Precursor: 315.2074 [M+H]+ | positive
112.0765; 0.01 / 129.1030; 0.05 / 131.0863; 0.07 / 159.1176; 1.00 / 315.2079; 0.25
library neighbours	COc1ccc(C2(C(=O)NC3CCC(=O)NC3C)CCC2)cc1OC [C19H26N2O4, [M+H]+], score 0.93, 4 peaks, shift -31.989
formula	C19H26N2O2
smiles	Cc1cc(C)cc(C2(C(=O)N3CCC(C(N)=O)CC3)CCC2)c1
instrument	Bruker timsTOF Pro 2
collision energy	20 eV
ccs	177.7
